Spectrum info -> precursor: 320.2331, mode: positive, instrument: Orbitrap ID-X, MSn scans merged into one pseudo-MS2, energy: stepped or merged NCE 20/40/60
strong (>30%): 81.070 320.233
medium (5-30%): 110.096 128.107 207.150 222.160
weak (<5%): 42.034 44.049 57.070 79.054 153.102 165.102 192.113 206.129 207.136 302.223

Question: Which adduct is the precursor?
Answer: [M+H]+
Question: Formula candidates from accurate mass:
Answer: C18H29N3O2 (-0.5 ppm), C11H29N9S (-2.6 ppm), C15H30FN3O3 (-4.1 ppm), C11H26FN9O (+4.4 ppm); 5 CHNOPSFCl formulas within 5 ppm
Question: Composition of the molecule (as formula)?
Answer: C18H29N3O2
Question: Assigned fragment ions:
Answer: 222.160 C12H20N3O+, 207.150 C12H19N2O+, 128.107 C7H14NO+, 110.096 C7H12N+, 81.070 C6H9+
Question: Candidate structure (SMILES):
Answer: CC(C)(C)c1ccc(=O)n(CC2CN(C3CCCCC3O)C2)n1
Question: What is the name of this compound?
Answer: 6-tert-butyl-2-{[1-(2-hydroxycyclohexyl)azetidin-3-yl]methyl}-2,3-dihydropyridazin-3-one
